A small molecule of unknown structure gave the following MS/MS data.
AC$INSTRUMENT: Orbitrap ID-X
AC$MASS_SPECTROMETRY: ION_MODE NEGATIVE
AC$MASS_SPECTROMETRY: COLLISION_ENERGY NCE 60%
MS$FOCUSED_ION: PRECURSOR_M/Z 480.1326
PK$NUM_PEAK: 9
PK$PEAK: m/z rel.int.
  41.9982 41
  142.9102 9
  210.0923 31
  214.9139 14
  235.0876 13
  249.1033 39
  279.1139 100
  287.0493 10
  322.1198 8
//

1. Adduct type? [M+HCOO]-
2. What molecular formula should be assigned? C24H22ClN3O3
3. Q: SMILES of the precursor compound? Cc1ccc(C(=O)Nc2ccc(C(=O)NCCNC(=O)c3ccccc3Cl)cc2)cc1
